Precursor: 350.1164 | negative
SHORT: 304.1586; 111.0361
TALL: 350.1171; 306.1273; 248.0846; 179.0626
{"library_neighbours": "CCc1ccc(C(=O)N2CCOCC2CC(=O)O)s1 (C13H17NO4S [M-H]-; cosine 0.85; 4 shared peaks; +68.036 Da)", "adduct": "[M-H]-", "neutral_mass": "351.1230", "formula": "C16H18FN3O5", "smiles": "O=C(O)CC1COCCN1C(=O)c1cc(N2CCNC2=O)ccc1F", "instrument": "Bruker timsTOF Pro 2", "collision_energy": "20 eV", "ccs": "178.2"}
